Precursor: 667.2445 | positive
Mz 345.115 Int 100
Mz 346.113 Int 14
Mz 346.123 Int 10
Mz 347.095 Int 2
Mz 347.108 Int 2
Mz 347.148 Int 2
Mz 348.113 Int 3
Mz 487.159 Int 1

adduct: [2M+Na]+
formula: C15H19FN4OS
instrument: Bruker timsTOF Pro 2
collision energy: 20 eV
ccs: 251.3
